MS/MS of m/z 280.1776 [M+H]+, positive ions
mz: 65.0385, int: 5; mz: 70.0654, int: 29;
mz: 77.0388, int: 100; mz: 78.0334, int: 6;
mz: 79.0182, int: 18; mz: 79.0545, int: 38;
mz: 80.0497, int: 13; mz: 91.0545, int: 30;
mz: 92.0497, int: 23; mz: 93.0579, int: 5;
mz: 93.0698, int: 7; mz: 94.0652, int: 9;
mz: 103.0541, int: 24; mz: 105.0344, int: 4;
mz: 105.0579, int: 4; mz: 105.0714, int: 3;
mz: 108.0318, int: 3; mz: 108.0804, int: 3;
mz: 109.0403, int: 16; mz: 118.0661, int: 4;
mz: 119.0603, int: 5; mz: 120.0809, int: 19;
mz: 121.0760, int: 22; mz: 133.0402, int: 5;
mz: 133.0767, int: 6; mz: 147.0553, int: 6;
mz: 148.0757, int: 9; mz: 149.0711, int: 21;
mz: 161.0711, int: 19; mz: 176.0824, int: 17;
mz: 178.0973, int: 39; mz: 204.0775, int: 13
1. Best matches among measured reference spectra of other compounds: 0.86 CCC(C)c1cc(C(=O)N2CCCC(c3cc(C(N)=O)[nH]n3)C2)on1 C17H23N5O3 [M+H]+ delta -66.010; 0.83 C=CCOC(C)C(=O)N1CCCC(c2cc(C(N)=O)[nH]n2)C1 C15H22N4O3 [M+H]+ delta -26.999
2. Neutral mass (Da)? 279.1695
3. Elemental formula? C13H21N5O2
4. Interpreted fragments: 178.0973 C9H12N3O+; 92.0497 C6H6N+; 70.0654 C4H8N+
5. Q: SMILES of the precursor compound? CC(C)NC(=O)N1CCCC(c2cc(C(N)=O)[nH]n2)C1
6. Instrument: Bruker timsTOF Pro 2
7. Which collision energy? 60 eV
8. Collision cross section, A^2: 167.7
